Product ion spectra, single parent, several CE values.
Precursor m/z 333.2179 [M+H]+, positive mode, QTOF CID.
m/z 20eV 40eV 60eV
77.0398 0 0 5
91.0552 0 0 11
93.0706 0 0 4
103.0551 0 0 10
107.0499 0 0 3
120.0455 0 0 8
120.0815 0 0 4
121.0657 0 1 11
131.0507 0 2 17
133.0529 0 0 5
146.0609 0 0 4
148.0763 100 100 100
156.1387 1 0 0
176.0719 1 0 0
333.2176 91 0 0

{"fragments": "148.0763 C9H10NO+; 131.0507 C9H7O+; 121.0657 C8H9O+; 103.0551 C8H7+; 91.0552 C7H7+", "formula": "C19H28N2O3", "name": "N-[2-methyl-2-(oxan-4-yl)propyl]-2,3,4,5-tetrahydro-1,4-benzoxazepine-5-carboxamide", "smiles": "O1CCC(C(C)(C)CNC(=O)C2NCCOc3ccccc32)CC1"}
